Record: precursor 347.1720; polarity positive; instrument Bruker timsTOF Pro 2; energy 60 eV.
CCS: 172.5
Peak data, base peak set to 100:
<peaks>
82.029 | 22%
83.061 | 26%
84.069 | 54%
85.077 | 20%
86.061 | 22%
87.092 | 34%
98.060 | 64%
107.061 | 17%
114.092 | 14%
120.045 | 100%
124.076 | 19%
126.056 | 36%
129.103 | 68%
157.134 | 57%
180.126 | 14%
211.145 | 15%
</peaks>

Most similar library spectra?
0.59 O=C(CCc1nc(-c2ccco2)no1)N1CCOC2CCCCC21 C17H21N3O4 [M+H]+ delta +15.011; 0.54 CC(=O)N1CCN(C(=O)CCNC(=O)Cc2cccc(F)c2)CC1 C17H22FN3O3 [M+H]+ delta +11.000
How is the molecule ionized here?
[M+H]+
Formula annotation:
C17H22N4O4
Exercise: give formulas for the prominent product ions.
157.134 C8H17N2O+; 129.103 C6H13N2O+; 120.045 C7H6NO+; 98.060 C5H8NO+; 87.092 C4H11N2+; 84.069 C4H8N2+; 83.061 C4H7N2+; 82.029 C4H4NO+
Best-matching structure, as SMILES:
O=C(CCc1nc(-c2ccco2)no1)N1CCN(C2CCOC2)CC1
